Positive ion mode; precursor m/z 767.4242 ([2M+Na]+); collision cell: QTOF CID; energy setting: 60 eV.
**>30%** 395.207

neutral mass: 372.2161
formula: C20H28N4O3
rdbe: 9
